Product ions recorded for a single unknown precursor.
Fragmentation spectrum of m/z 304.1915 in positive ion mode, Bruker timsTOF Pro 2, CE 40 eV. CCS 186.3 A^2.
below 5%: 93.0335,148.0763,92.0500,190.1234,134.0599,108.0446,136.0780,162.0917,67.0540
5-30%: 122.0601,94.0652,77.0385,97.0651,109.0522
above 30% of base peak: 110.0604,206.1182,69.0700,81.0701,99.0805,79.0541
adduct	[M+H]+
fragments	206.1182 C12H16NO2+; 122.0601 C7H8NO+; 110.0604 C6H8NO+; 99.0805 C6H11O+; 94.0652 C6H8N+; 81.0701 C6H9+; 79.0541 C6H7+; 69.0700 C5H9+
diagnostic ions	77.0385 = phenyl
formula	C18H25NO3
groups	amide, benzene ring
smiles	c1(NC(=O)C2CCCC2)ccc(OCC2CCOCC2)cc1
name	N-{4-[(oxan-4-yl)methoxy]phenyl}cyclopentanecarboxamide
